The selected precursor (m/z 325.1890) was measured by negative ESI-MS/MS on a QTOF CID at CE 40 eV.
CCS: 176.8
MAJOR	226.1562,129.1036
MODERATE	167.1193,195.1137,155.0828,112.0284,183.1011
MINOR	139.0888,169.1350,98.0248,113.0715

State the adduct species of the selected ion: [M-H]-. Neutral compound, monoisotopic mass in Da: 326.1954. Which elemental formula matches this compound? C15H26N4O4. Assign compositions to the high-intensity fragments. 226.1562 C11H20N3O2-, 195.1137 C10H15N2O2-, 169.1350 C9H17N2O-, 167.1193 C9H15N2O-, 155.0828 C7H11N2O2-, 139.0888 C7H11N2O-, 129.1036 C6H13N2O-, 112.0284 C4H4N2O2-. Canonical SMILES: CNC(=O)C(NC(=O)C1CCCN1C(=O)CNC(C)=O)C(C)C.
